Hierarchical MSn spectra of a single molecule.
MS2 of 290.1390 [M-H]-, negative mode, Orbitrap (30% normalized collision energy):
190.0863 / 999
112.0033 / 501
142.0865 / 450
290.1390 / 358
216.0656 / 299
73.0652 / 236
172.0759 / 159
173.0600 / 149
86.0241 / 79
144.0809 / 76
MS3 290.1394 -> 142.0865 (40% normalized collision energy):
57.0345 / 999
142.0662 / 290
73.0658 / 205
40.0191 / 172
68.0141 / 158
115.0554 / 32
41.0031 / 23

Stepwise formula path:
C16H20NO4- -(C9H8O2)-> C7H12NO2-
- What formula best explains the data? C16H21NO4
- Deduced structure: c1cccc(C2CC(C(=O)O)N(C(=O)OC(C)(C)C)C2)c1
